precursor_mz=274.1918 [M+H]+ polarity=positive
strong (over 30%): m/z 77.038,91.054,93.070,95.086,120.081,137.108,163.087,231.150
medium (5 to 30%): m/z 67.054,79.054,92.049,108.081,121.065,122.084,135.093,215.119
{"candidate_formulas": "C16H23N3O (+1.5 ppm), C13H24FN3O2 (-2.7 ppm), C9H20FN9 (+7.2 ppm); 6 CHNOPSFCl formulas within 10 ppm", "formula": "C16H23N3O", "smiles": "CC(C)c1ccc(NC(=O)C2CC3CC(N)C3C2)cn1", "instrument": "Bruker timsTOF Pro 2", "collision_energy": "40 eV", "ccs": "175.9"}
